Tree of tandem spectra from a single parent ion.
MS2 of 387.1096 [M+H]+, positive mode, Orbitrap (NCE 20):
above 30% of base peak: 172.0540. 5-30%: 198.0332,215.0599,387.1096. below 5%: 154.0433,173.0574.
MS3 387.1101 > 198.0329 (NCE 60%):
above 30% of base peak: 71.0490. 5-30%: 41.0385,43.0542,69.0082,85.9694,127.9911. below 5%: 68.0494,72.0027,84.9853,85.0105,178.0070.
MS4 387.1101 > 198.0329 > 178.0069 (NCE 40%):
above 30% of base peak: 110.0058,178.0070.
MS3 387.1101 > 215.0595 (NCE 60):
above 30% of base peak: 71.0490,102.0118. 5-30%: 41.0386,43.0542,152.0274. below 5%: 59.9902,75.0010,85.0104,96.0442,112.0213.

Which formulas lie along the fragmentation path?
C16H18F3N4O2S+ -(C9H10F3N)-> C7H8N3O2S+ -(H4O)-> C7H4N3OS+
C16H18F3N4O2S+ -(C9H7F3)-> C7H11N4O2S+
Composition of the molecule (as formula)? C16H17F3N4O2S. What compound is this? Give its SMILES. CC(NC(=O)Nc1nnc(C2CCCO2)s1)c1cccc(C(F)(F)F)c1.
